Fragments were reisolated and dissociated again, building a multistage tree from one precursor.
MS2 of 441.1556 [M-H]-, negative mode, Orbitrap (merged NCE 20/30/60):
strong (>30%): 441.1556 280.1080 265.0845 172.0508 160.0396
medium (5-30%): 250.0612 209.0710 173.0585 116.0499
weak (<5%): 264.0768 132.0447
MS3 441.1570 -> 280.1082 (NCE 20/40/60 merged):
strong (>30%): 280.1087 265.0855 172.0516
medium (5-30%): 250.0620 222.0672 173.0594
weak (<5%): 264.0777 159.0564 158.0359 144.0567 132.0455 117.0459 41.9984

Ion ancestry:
C25H21N4O4- -(C9H7NO2)-> C16H14N3O2-
FORMULA: C25H22N4O4
SMILES: COc1ccc(-n2c(C)nc3ccc(NC(=O)CNC(=O)c4ccccc4)cc3c2=O)cc1
